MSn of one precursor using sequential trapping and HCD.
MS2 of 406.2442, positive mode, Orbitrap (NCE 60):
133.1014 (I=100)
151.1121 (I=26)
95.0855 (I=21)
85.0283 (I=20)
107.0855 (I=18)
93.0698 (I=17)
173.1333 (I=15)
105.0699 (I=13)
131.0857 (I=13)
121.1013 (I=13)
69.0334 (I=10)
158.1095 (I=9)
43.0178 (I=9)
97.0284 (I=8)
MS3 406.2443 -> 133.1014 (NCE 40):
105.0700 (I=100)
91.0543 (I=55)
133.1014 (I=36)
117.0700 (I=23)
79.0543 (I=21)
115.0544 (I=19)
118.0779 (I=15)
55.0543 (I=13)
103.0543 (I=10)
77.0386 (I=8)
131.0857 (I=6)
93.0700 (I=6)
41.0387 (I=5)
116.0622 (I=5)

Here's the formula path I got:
C19H36NO8+ -(C9H23NO8)-> C10H13+
{"adduct": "[M+NH4]+", "formula": "C19H32O8", "smiles": "CC(=O)CCC1=C(C)C(OC2OC(CO)C(O)C(O)C2O)C(O)CC1(C)C"}
